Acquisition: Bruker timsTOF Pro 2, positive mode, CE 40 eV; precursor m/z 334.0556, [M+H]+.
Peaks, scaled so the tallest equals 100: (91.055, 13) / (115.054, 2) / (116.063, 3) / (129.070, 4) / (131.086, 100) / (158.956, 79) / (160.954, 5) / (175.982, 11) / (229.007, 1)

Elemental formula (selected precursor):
C15H17BrN3O+
Peak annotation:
158.956 C4H4BrN2+, 131.086 C10H11+, 91.055 C7H7+
Name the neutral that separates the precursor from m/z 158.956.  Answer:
C11H13NO
Any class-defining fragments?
91.055 = benzyl/tropylium
Suggest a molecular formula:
C15H16BrN3O
Degree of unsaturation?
9
SMILES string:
c12ccccc1CC(C(=O)NCc1[nH]ncc1Br)CC2
